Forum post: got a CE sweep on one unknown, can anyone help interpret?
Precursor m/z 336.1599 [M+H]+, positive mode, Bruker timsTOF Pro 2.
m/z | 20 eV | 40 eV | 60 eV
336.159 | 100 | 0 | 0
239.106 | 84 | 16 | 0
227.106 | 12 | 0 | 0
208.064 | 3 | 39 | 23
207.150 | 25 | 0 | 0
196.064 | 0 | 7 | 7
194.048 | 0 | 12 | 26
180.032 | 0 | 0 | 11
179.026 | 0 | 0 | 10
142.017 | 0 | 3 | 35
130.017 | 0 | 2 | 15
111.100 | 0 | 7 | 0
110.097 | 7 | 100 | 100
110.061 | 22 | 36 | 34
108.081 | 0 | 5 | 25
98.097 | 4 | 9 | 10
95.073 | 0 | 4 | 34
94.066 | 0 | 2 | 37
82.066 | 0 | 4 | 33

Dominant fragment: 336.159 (C16H23ClN5O+) at low energy, 110.097 (C7H12N+) at high energy.
1. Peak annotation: 239.106 C11H16ClN4+; 227.106 C10H16ClN4+; 208.064 C10H11ClN3+; 207.150 C12H19N2O+; 194.048 C9H9ClN3+; 180.032 C8H7ClN3+; 142.017 C5H5ClN3+; 130.017 C4H5ClN3+
2. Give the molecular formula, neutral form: C16H22ClN5O
3. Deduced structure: Cc1nc(CN2CCC(CNc3ncc(Cl)cn3)CC2)oc1C
